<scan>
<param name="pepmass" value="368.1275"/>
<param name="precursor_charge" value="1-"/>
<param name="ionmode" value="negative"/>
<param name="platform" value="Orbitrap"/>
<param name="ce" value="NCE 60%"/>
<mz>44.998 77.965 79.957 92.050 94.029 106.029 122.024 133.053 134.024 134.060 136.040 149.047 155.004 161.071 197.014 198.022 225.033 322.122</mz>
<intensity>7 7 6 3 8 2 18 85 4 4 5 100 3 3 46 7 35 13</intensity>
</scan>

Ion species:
[M+HCOO]-
What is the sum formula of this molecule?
C15H21N3O3S
Groups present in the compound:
amide; tertiary amine; sulfonamide; benzene ring; pyrrolidine
Proposed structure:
CC(=O)Nc1ccc(S(=O)(=O)N2CC(N3CCCC3)C2)cc1
